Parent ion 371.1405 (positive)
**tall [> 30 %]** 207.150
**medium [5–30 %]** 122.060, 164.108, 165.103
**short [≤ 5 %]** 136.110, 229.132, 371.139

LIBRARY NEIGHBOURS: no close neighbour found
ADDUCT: [M+Na]+
CANDIDATE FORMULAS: C18H24N2O3S (+1.5 ppm), C14H20N8OS (+9.2 ppm), C14H28Cl2F2N2O (-9.8 ppm); 67 CHNOPSFCl formulas within 10 ppm
FORMULA: C18H24N2O3S
RDBE: 8
SMILES: Cc1cc(C(=O)NCCS(=O)(=O)c2ccccc2)c(C)n1C(C)C
INSTRUMENT: Bruker timsTOF Pro 2
COLLISION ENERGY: 40 eV
CCS: 194.2
